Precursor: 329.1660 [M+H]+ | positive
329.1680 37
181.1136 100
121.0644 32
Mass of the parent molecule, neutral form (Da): 328.1587. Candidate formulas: C19H21FN2O2 (+0.1 ppm), C10H23F2N6O2P (-0.3 ppm), C12H29N2O4PS (+0.5 ppm), C11H23ClF2N6O (-0.8 ppm); 22 CHNOPSFCl formulas within 5 ppm. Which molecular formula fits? C19H21FN2O2. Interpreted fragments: 181.1136 C10H14FN2+, 121.0644 C8H9O+. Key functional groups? amide; methoxy; aniline nitrogen; benzene ring; piperazine; aryl fluoride. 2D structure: COc1ccccc1CC(=O)N1CCN(c2ccc(F)cc2)CC1. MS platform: Orbitrap ID-X. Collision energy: 20% (normalized).
